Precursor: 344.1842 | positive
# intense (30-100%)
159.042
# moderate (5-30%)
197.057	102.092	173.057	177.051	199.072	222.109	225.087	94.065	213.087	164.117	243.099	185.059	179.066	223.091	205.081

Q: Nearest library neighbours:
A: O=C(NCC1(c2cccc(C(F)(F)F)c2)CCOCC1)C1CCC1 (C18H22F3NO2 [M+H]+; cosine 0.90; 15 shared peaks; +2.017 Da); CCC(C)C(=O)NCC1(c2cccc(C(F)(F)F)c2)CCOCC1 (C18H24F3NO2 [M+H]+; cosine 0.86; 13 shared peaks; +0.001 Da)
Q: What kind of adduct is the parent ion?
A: [M+H]+
Q: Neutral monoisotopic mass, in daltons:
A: 343.1759
Q: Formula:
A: C18H24F3NO2
Q: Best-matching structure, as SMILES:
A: CC(C)(C)C(=O)NCC1(c2cccc(C(F)(F)F)c2)CCOCC1
Q: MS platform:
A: Bruker timsTOF Pro 2
Q: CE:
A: 40 eV
Q: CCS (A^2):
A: 177.7
